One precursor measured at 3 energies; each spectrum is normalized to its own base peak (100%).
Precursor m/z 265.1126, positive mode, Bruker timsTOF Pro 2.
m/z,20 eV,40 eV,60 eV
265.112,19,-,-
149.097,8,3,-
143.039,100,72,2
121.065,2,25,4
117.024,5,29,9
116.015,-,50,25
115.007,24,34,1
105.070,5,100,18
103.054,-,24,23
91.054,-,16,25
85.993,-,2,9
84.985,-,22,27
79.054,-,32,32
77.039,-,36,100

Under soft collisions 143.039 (C4H7N4S+) leads; under hard collisions 77.039 (C6H5+) leads.
{"adduct": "[M+H]+", "fragments": "143.039 C4H7N4S+, 121.065 C8H9O+, 117.024 C2H5N4S+, 115.007 C2H3N4S+, 105.070 C8H9+, 103.054 C8H7+, 91.054 C7H7+, 84.985 C2HN2S+", "formula": "C12H16N4OS", "smiles": "Cc1cccc(C)c1OCCSc1nnc(N)[nH]1"}
